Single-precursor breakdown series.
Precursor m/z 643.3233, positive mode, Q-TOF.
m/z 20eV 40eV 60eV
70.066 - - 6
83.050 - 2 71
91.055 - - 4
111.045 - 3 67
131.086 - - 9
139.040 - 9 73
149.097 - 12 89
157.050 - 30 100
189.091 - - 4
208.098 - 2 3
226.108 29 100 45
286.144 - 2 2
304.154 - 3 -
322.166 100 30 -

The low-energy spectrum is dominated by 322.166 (C17H24NO5+), the high-energy spectrum by 157.050 (C7H9O4+).
1. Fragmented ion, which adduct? [2M+H]+
2. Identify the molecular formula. C17H23NO5
3. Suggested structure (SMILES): C(=O)(C1=CC(O)C(O)C(O)C1)N1CCCC1c1ccc(CC)o1
